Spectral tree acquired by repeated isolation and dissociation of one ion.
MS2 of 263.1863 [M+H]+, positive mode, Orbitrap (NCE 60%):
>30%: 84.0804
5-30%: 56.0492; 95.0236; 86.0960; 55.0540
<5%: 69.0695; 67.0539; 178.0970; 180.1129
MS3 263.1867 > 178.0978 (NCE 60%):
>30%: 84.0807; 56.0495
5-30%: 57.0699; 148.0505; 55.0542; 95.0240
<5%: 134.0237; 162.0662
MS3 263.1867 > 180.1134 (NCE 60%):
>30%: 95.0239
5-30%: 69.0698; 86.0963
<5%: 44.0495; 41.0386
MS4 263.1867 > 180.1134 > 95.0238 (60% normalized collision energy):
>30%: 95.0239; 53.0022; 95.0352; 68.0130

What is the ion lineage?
C14H23N4O+ -(C5H11N)-> C9H12N3O+
C14H23N4O+ -(C5H9N)-> C9H14N3O+ -(C5H11N)-> C4H3N2O+
Which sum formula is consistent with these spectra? C14H22N4O. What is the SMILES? CC1(CNC(=O)c2cnn(C3CCCNC3)c2)CC1.
